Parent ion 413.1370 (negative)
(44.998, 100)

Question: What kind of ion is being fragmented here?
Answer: [M+Cl]-
Question: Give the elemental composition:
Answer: C20H26O7
Question: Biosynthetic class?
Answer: Terpenoids; Sesquiterpenoids; Germacrane sesquiterpenoids
Question: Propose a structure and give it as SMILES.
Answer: C=C1C(=O)OC2C=C(CO)CCC=C(C=O)C(O)C(OC(=O)C(C)CC)C12
Question: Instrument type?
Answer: Orbitrap ID-X
Question: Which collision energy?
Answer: NCE 60
